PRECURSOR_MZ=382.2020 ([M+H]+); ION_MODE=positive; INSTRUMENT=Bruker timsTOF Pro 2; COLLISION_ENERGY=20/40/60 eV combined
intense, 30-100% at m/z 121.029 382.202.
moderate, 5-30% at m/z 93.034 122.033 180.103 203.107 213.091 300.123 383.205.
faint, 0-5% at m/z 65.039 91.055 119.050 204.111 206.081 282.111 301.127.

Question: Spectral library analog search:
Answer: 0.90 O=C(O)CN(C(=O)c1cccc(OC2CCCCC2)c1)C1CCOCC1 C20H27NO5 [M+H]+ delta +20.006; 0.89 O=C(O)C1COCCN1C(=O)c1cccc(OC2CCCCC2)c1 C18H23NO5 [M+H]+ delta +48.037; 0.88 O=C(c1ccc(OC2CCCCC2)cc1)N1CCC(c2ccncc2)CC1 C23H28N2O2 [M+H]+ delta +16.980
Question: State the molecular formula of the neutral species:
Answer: C23H27NO4
Question: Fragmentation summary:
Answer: 203.107 C13H15O2+, 121.029 C7H5O2+, 93.034 C6H5O+
Question: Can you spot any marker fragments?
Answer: 91.055 = benzyl/tropylium
Question: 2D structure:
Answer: O=C(c1ccc(OC2CCCCC2)cc1)N1CCOC(c2cccc(O)c2)C1
